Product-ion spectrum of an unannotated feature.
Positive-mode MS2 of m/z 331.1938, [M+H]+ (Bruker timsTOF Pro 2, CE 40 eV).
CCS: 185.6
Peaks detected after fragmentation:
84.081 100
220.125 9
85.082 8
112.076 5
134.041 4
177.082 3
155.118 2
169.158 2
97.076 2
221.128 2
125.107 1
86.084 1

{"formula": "C18H23FN4O", "smiles": "C1CN(C2CCCCNC2=O)CCN1Cc1ccc(C#N)c(F)c1"}
